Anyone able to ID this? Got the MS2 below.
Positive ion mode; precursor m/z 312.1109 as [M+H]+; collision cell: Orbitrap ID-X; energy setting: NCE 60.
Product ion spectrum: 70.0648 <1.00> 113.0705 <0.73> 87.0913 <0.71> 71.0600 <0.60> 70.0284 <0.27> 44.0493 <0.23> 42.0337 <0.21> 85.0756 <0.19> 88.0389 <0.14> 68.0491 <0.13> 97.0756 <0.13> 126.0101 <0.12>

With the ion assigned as [M+H]+, the free molecule has mass 312.1109 - 1.0073 = 311.1036.
18 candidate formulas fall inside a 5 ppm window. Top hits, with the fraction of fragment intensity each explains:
C14H18ClN3O3 -0.1 ppm, 100%
C13H18N3O4P +0.4 ppm, 100%
C9H15F2N5O5 -1.6 ppm, 97%
C12H14FN5O4 +2.1 ppm, 100%
C8H19ClN7O2P +3.2 ppm, 100%
Same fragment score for C14H18ClN3O3 and C13H18N3O4P; reported formula C14H18ClN3O3 (error -0.1 ppm, RDBE 7).
Main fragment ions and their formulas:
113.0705 C5H9N2O+, loss of C9H10ClNO2
87.0913 C4H11N2+, loss of C10H8ClNO3
71.0600 C3H7N2+, loss of C11H12ClNO3
70.0648 C4H8N+, loss of C10H11ClN2O3
70.0284 C3H4NO+, loss of C11H15ClN2O2
44.0493 C2H6N+, loss of C12H13ClN2O3
42.0337 C2H4N+, loss of C12H15ClN2O3
Hit: ethyl 4-[(3-chlorophenyl)carbamoyl]piperazine-1-carboxylate, C14H18ClN3O3, c1(Cl)cccc(NC(=O)N2CCN(C(=O)OCC)CC2)c1
